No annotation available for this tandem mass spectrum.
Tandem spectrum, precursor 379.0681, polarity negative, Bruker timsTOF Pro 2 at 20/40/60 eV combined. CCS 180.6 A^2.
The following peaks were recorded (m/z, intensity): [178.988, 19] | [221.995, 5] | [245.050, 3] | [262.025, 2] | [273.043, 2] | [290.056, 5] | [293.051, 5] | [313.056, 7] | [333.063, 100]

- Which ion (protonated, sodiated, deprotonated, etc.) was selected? [M+HCOO]-
- What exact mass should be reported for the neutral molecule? 334.0696
- What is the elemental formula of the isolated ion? C15H15ClF3N2O4-
- What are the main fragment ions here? 333.063 C14H13ClF3N2O2-, 313.056 C14H12ClF2N2O2-, 290.056 C13H12ClF3NO-, 221.995 C8H4ClF3NO-, 178.988 C7H3ClF3-
- Identify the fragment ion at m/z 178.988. C7H3ClF3-
- Neutral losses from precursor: CH2O2 (formic acid from the adduct) to 333.063
- Anyone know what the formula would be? C14H14ClF3N2O2
- Rings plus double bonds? 7
- Annotated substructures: amide; benzene ring; pyrrolidine; trifluoromethyl; aryl chloride
- Canonical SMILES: CC1CN(C(=O)c2ccc(Cl)c(C(F)(F)F)c2)CC1C(N)=O
